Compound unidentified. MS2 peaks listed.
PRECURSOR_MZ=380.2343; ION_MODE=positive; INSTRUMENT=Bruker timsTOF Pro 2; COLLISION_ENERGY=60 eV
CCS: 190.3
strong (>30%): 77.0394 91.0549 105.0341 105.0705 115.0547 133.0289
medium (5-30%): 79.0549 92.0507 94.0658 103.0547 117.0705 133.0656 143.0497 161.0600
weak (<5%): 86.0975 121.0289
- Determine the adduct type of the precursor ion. [M+H]+
- Is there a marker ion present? 105.0341 = benzoyl, 77.0394 = phenyl
- Formula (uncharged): C23H29N3O2
- double_bond_equivalents: 11
- Suggested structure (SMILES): CN(Cc1cccnc1)CC1CCCN(C(=O)c2ccccc2OC2CC2)C1
